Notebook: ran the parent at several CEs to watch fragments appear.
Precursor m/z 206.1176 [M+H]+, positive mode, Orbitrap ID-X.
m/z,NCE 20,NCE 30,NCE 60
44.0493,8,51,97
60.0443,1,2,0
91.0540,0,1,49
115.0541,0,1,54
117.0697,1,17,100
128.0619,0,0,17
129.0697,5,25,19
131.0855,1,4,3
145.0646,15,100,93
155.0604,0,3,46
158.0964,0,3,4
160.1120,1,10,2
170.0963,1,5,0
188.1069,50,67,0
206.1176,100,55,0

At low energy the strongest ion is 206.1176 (C12H16NO2+), but at high energy 117.0697 (C9H9+) outgrows it.
fragments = 188.1069 C12H14NO+, 160.1120 C11H14N+, 145.0646 C10H9O+, 129.0697 C10H9+, 128.0619 C10H8+, 117.0697 C9H9+, 115.0541 C9H7+, 91.0540 C7H7+
formula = C12H15NO2
smiles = c1(C2CN(C)CC2C(=O)O)ccccc1
